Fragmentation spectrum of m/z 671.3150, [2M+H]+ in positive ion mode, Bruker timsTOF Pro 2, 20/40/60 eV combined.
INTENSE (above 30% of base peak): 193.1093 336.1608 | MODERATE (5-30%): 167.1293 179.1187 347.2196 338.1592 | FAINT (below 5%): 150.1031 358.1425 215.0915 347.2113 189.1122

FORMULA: C14H21N7OS
FRAGMENTS: 336.1608 C14H22N7OS+, 193.1093 C9H13N4O+, 167.1293 C8H15N4+
SMILES: C(NC(=O)Nc1nnc(CCC)s1)c1nnc2n1CCCCC2
